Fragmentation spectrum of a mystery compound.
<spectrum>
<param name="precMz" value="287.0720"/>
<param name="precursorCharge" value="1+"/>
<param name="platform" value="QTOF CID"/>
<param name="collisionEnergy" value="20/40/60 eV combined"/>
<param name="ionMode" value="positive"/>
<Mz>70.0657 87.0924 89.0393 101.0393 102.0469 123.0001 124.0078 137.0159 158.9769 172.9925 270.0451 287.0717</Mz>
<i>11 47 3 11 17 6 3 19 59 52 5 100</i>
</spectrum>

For [M+H]+ the neutral molecule weighs 287.0720 - 1.0073 = 286.0647.
How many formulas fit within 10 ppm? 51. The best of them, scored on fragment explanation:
C7H13F2N4O4P +1.7 ppm, 97%
C13H16Cl2N2O +2.6 ppm, 100%
C12H16ClN2O2P +3.3 ppm, 100%
C11H12ClFN4O2 +5.0 ppm, 100%
C6H13Cl2FN8 +8.0 ppm, 94%
Parsimony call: C13H16Cl2N2O (+2.6 ppm, RDBE 6) beats C12H16ClN2O2P, which covers the fragments equally but needs more heteroatom kinds.
With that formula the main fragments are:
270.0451 C13H14Cl2NO+, loss of ammonia (H3N)
172.9925 C8H7Cl2+, loss of C5H10N2O
158.9769 C7H5Cl2+, loss of C6H12N2O
137.0159 C8H6Cl+, loss of C5H11ClN2O
123.0001 C7H4Cl+, loss of C6H13ClN2O
102.0469 C8H6+, loss of C5H11Cl2N2O
101.0393 C8H5+, loss of C5H12Cl2N2O
87.0924 C4H11N2+, loss of C9H6Cl2O
70.0657 C4H8N+, loss of C9H9Cl2NO; pyrrolinium (proline/pyrrolidine immonium)
The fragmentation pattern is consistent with c1c(Cl)ccc(CCC(=O)N2CCC(N)C2)c1Cl, formula C13H16Cl2N2O.
